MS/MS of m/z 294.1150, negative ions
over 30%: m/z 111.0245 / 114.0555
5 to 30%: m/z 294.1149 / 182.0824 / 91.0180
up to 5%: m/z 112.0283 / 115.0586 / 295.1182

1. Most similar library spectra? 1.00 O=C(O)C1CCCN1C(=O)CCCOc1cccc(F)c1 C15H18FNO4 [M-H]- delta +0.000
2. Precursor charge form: [M-H]-
3. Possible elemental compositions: C15H18FNO4 (+1.0 ppm), C12H23Cl2N3O (+1.6 ppm), C10H21N3O5S (+7.1 ppm), C13H26ClNS2 (+9.3 ppm); 27 CHNOPSFCl formulas within 10 ppm
4. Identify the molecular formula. C15H18FNO4
5. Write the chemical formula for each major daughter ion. 182.0824 C9H12NO3-; 114.0555 C5H8NO2-; 91.0180 C6H3O-
6. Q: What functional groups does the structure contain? carboxylic acid; amide; benzene ring; pyrrolidine; aryl fluoride
7. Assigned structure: C(=O)(CCCOc1ccccc1F)N1CCCC1C(=O)O
8. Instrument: Bruker timsTOF Pro 2
9. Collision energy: 20/40/60 eV combined
10. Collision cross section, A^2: 169.5
